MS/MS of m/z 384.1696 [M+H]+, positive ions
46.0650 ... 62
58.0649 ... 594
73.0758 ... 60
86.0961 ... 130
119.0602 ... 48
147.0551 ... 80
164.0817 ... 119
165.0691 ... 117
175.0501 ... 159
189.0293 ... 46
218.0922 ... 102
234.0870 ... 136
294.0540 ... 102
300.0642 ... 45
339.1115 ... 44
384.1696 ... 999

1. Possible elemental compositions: C11H23ClF5N7 (-0.1 ppm), C16H25N5O4S (-1.0 ppm), C24H21N3O2 (-2.7 ppm); 40 CHNOPSFCl formulas within 5 ppm
2. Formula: C16H25N5O4S
3. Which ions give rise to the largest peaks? 218.0922 C11H12N3O2+; 175.0501 C9H7N2O2+; 165.0691 C5H13N2O2S+; 86.0961 C5H12N+; 58.0649 C3H8N+
4. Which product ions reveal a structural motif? 58.0649 = dimethyliminium
5. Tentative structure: Cc1oc(-c2[nH]ncc2C(=O)N(C)C)cc1S(=O)(=O)NCCCN(C)C
6. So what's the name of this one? 5-(4-{[3-(DIMETHYLAMINO)PROPYL]SULFAMOYL}-5-METHYLFURAN-2-YL)-N,N-DIMETHYL-1H-PYRAZOLE-4-CARBOXAMIDE
7. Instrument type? Orbitrap ID-X, MSn scans merged into one pseudo-MS2
8. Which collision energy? stepped or merged NCE 20/40/45/60
